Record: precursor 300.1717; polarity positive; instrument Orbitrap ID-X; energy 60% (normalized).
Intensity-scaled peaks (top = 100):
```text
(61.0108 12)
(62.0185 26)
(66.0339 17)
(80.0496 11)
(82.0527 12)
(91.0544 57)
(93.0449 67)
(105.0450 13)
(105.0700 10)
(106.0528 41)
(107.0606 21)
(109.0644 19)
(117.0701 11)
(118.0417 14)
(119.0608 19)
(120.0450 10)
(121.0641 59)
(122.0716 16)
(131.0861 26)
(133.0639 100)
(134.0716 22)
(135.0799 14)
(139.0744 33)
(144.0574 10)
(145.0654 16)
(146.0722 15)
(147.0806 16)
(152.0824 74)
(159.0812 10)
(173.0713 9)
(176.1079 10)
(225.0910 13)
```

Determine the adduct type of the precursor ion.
[M+H]+
Formulas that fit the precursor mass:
C14H22FN3O3 (-0.3 ppm), C10H21N9S (+1.2 ppm), C15H26NO3P (-2.0 ppm), C17H21N3O2 (+3.5 ppm), C9H26ClN7S (-4.9 ppm); 11 CHNOPSFCl formulas within 5 ppm
Which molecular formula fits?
C17H21N3O2
Can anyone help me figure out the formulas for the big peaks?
152.0824 C7H10N3O+, 93.0449 C5H5N2+, 91.0544 C7H7+
Structure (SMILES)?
C1CC(c2ccccc2OC)CN1c1cc(COC)ncn1
